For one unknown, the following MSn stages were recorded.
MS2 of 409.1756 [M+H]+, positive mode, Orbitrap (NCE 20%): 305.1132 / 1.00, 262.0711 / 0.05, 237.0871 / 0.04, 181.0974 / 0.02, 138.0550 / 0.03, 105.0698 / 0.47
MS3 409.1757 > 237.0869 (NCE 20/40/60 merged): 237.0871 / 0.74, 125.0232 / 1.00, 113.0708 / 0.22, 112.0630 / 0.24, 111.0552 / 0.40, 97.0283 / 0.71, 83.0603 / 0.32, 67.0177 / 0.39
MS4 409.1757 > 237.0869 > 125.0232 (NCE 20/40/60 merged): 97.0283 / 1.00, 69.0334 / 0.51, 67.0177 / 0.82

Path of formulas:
C23H25N2O5+ -(C12H12O)-> C11H13N2O4+ -(C5H8N2O)-> C6H5O3+
Question: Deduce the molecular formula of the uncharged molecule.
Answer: C23H24N2O5
Question: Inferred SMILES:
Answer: CC(Oc1coc(CN2CCN(C(=O)c3ccco3)CC2)cc1=O)c1ccccc1
